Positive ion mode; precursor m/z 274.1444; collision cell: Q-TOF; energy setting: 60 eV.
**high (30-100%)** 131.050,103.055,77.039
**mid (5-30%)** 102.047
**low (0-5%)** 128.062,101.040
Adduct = [M+H]+
Formula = C16H19NO3
Name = N-[(1-benzofuran-3-yl)methyl]-3-ethoxycyclobutane-1-carboxamide
Smiles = CCOC1CC(C(=O)NCc2coc3ccccc23)C1
